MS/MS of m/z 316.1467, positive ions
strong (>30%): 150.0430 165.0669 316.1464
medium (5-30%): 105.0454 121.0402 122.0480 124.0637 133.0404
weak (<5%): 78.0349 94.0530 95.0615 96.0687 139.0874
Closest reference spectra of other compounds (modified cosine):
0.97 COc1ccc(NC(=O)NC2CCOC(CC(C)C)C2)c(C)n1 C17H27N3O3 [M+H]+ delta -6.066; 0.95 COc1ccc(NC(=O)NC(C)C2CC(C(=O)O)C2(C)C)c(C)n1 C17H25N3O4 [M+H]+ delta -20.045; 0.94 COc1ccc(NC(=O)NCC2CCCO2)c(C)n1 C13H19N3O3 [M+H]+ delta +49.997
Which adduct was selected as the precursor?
[M+H]+
Exact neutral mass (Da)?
315.1383
Which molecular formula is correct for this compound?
C17H18FN3O2
Report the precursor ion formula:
C17H19FN3O2+
SMILES:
COc1ccc(NC(=O)NC2CC2c2cccc(F)c2)c(C)n1
Instrument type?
Bruker timsTOF Pro 2
Which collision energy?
20/40/60 eV combined
Collision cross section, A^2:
173.9
